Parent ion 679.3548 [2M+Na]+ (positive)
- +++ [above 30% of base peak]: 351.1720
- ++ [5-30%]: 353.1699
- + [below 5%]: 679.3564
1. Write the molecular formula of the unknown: C16H28N2O3S
2. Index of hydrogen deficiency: 4
3. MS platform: Bruker timsTOF Pro 2
4. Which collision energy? stepped 20/40/60 eV
5. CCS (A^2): 264.0
